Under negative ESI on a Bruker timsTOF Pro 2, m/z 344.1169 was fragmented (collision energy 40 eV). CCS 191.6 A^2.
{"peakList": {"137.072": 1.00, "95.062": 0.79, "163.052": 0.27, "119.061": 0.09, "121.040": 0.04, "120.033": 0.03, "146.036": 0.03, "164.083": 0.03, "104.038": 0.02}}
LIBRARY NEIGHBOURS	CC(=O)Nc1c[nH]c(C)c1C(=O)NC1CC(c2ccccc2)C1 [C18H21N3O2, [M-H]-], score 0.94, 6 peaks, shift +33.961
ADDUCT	[M-H]-
CANDIDATE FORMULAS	C18H20ClN3O2 (-0.7 ppm), C12H22ClF2N3O4 (-7.3 ppm), C11H22F3N5S2 (-7.8 ppm); 64 CHNOPSFCl formulas within 10 ppm
FORMULA	C18H20ClN3O2
PRECURSOR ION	C18H19ClN3O2-
FRAGMENTS	163.052 C8H7N2O2-; 137.072 C7H9N2O-; 121.040 C6H5N2O-; 119.061 C7H7N2-; 95.062 C5H7N2-
SMILES	CC(=O)Nc1c[nH]c(C)c1C(=O)NC1CC(c2cccc(Cl)c2)C1
NAME	N-[3-(3-chlorophenyl)cyclobutyl]-4-acetamido-2-methyl-1H-pyrrole-3-carboxamide
